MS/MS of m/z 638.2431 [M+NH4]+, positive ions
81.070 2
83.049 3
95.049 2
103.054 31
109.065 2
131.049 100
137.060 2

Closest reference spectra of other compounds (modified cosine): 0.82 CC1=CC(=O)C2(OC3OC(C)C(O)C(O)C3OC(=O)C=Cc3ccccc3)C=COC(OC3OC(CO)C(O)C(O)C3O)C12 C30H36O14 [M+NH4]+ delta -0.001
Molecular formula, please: C30H36O14
From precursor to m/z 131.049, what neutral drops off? C21H33NO13
Number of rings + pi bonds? 13
Class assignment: Lipids and lipid-like molecules > Prenol lipids > Terpene glycosides
Substructures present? ester, ketone, alcohol, glycoside, benzene ring
SMILES: CC1=CC(=O)C2(OC3OC(C)C(O)C(OC(=O)C=Cc4ccccc4)C3O)C=COC(OC3OC(CO)C(O)C(O)C3O)C12
Instrument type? Orbitrap ID-X
Collision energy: 60% (normalized)
